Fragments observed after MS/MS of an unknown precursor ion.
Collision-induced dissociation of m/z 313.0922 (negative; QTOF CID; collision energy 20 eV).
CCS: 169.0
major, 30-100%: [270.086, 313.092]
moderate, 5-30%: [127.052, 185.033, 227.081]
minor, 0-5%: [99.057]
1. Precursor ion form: [M-H]-
2. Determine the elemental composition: C13H13F3N4O2
3. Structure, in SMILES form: c1cc(C(=O)NC(CC)C(N)=O)cn2cc(C(F)(F)F)nc12
